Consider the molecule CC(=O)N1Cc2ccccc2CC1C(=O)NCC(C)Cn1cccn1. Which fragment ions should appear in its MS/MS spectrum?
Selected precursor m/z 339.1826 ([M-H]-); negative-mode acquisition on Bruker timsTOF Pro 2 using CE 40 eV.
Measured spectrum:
Ion m/z: 67.0304 105.0706 115.0561 116.0505 130.0667 132.0822 138.1041 156.0824 157.0651 158.0613 174.0925 180.1151 185.0489 200.0721 202.1262 270.1616 280.1442 295.1586 297.1726
abundance: 24 13 30 14 42 100 2 17 6 41 5 5 2 14 2 10 2 15 83
Collision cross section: 192.7
